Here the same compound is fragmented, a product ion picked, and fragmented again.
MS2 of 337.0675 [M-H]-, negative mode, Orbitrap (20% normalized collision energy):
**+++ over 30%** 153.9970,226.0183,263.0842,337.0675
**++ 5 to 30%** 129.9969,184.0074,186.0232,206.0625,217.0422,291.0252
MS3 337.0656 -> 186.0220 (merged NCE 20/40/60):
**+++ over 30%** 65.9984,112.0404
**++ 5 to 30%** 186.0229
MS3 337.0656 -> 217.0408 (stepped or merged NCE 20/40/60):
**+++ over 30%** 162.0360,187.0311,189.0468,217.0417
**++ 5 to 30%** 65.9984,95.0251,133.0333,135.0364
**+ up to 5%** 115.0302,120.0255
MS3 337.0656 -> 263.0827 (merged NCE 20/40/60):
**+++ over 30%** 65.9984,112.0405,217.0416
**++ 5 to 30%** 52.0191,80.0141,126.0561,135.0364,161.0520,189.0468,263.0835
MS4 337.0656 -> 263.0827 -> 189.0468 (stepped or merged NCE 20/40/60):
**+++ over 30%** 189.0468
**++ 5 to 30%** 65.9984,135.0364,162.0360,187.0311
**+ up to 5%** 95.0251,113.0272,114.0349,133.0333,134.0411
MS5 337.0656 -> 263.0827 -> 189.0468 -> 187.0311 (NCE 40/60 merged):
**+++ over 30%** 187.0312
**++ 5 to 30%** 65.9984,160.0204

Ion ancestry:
C15H14FN2O4S- -(C8H6FNO)-> C7H8NO3S-
C15H14FN2O4S- -(C2H2OS)-> C13H12FN2O3- -(C3H6O2)-> C10H6FN2O- -(H2)-> C10H4FN2O-
Question: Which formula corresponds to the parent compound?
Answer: C15H15FN2O4S
Question: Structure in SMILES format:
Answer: C(C)OC(=O)C=C1SCC(=O)N1CC(=O)Nc1cccc(F)c1
